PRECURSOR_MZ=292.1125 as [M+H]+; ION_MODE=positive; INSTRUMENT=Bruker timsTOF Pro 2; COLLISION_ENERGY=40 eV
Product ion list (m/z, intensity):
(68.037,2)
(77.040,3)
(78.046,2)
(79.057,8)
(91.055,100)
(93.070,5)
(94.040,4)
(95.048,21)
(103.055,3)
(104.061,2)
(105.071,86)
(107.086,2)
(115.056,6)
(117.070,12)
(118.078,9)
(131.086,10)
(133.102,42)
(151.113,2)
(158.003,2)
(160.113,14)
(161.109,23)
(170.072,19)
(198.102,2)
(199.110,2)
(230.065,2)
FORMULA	C14H17N3O2S
SMILES	n1ccnc(NS(=O)(=O)c2ccc(C(C)CC)cc2)c1
NAME	4-(butan-2-yl)-N-(pyrazin-2-yl)benzene-1-sulfonamide
